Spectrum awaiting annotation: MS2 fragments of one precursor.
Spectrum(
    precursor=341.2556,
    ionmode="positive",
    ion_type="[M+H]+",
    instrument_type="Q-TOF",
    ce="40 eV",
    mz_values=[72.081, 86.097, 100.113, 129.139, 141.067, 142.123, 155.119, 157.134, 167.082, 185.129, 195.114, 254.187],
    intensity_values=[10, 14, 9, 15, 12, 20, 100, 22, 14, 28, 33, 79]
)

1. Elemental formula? C17H32N4O3
2. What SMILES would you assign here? CCCN1CCCN(C(=O)NC(C)C(C)N2CCOCC2)CC1=O
3. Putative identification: N-[3-(morpholin-4-yl)butan-2-yl]-3-oxo-4-propyl-1,4-diazepane-1-carboxamide
